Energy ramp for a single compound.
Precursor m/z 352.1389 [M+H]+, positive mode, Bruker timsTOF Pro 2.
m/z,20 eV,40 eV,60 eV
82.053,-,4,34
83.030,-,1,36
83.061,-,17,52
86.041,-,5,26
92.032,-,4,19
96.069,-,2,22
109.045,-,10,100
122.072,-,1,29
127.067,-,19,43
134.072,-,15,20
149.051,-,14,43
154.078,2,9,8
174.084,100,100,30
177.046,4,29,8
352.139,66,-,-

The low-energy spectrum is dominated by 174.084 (C7H10F2N3+), the high-energy spectrum by 109.045 (C7H6F+).
FORMULA	C16H16F3N5O
SMILES	Cc1ccc(-c2noc(C(C)Nc3cnn(CC(F)F)c3)n2)cc1F
